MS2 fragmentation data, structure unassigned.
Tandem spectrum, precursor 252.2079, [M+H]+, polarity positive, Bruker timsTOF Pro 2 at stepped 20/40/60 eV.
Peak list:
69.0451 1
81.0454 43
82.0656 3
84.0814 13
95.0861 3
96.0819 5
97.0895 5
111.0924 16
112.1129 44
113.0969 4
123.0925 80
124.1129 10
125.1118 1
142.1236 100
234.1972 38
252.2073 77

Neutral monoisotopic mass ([M+H]+): 252.2079 - 1.0073 = 251.2006 Da
The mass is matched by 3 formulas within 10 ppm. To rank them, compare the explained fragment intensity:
C14H25N3O +3.4 ppm, 88%
C7H22FN9 +9.6 ppm, 17%
C11H26FN3O2 -1.1 ppm, 0%
C14H25N3O accounts for m/z 142.1236 as C8H16NO+, something the runner-up C7H22FN9 cannot do.
Taking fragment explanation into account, C14H25N3O ranks highest (+3.4 ppm; RDBE 4).
MS2 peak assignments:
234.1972 C14H24N3+, loss of water (H2O)
142.1236 C8H16NO+, loss of C6H10N2
123.0925 C7H11N2+, loss of C7H15NO
112.1129 C7H14N+, loss of C7H12N2O
111.0924 C6H11N2+, loss of C8H15NO
84.0814 C5H10N+, loss of C9H16N2O
81.0454 C4H5N2+, loss of C10H21NO
Note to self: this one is CC(C)n1ccnc1CN1CCCC1C(C)(C)O, C14H25N3O.
